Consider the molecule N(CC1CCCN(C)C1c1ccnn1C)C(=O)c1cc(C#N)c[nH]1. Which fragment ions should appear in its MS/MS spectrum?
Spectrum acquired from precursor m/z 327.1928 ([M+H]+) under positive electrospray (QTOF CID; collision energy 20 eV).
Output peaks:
83.061 | 81 [C4H7N2+]; 110.097 | 406 [C7H12N+]
135.092 | 26 [C8H11N2+]; 149.108 | 34 [C9H13N2+]
161.108 | 44 [C10H13N2+]; 178.134 | 509 [C10H16N3+]
180.150 | 109 [C10H18N3+]; 192.150 | 616 [C11H18N3+]
204.113 | 21 [C11H14N3O+]; 231.124 | 24 [C12H15N4O+]
245.140 | 112 [C13H17N4O+]; 296.151 | 999 [C16H18N5O+]
327.194 | 470 [C17H23N6O+]
Ion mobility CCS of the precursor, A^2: 187.3
